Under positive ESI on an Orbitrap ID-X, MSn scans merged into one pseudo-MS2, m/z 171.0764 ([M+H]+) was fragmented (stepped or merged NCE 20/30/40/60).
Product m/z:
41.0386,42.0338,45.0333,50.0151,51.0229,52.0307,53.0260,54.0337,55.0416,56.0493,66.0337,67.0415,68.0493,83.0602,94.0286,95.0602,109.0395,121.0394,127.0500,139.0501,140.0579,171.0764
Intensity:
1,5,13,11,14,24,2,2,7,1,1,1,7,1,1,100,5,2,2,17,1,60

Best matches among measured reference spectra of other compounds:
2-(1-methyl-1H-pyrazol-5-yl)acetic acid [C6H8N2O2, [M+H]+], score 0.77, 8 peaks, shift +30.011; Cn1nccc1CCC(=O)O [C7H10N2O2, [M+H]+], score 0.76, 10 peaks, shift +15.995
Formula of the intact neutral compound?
C7H10N2O3
Neutral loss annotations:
CH4O (methanol) to 139.0501
Unsaturation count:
4
What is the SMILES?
COCc1nn(C)cc1C(=O)O
Proposed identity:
3-(methoxymethyl)-1-methyl-1H-pyrazole-4-carboxylic acid
